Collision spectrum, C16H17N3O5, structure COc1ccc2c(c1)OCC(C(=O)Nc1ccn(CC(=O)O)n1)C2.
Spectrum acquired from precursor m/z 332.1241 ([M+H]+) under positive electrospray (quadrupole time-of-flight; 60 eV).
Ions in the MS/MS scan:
m/z 77.0391 intensité 16, m/z 79.0550 intensité 11, m/z 81.0459 intensité 17, m/z 91.0549 intensité 17, m/z 96.0562 intensité 100, m/z 103.0543 intensité 28, m/z 105.0704 intensité 31, m/z 108.0560 intensité 28, m/z 109.0649 intensité 17, m/z 120.0567 intensité 13, m/z 132.0558 intensité 14, m/z 135.0805 intensité 30, m/z 137.0604 intensité 63, m/z 152.0457 intensité 11, m/z 163.0759 intensité 17, m/z 178.0619 intensité 93
CCS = 178.7
